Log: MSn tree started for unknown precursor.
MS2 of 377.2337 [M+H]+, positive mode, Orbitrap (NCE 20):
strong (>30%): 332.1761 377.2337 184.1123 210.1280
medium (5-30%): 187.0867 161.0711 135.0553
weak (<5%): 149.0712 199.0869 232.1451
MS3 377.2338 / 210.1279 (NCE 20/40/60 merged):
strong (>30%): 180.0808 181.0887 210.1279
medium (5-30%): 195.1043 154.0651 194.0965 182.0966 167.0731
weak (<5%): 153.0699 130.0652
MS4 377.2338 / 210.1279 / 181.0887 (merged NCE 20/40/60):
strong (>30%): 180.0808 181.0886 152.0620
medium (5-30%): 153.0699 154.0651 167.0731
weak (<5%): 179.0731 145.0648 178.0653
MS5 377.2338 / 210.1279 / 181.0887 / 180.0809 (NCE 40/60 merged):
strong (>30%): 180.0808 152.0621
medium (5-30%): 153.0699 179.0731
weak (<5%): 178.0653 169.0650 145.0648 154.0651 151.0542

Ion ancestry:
C23H29N4O+, minus C8H13N3O gives C15H16N+, minus C2H5 gives C13H11N+, minus H gives C13H10N+
Question: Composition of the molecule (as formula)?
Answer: C23H28N4O
Question: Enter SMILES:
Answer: c1ccc2c(C3CCN(c4ncccc4C(=O)N(C)C)CC3)c[nH]c2c1CC
